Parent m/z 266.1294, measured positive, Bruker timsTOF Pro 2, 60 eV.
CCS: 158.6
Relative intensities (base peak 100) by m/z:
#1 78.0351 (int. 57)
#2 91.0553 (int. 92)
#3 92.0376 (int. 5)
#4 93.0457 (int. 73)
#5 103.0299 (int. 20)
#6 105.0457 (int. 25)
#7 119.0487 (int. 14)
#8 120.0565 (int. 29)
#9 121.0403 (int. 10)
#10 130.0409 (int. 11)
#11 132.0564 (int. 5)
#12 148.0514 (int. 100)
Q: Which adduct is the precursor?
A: [M+H]+
Q: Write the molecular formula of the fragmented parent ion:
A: C16H16N3O+
Q: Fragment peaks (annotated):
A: 148.0514 C7H6N3O+; 120.0565 C6H6N3+; 91.0553 C7H7+
Q: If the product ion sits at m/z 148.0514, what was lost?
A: C9H10
Q: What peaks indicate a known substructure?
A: 91.0553 = benzyl/tropylium
Q: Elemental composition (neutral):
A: C16H15N3O
Q: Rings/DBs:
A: 11
Q: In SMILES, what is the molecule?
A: O=c1c2ccncc2ncn1CCCc1ccccc1
Q: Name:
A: 3-(3-phenylpropyl)-3H,4H-pyrido[3,4-d]pyrimidin-4-one
